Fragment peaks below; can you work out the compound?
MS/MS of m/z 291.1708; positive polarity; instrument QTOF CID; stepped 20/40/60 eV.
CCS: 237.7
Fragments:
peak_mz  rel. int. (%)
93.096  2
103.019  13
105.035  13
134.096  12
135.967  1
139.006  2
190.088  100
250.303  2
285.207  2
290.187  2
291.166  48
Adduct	[M+H]+
Neutral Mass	290.1630
Precursor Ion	C16H23N2O3+
Fragments	190.088 C11H12NO2+; 105.035 C7H5O+; 103.019 C7H3O+
Diagnostic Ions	105.035 = benzoyl
Formula	C16H22N2O3
Rdbe	7
Groups	amide; alcohol; benzene ring; pyrrolidine
Smiles	CC(C)NC(=O)c1ccc(C(=O)N2CCCC2CO)cc1
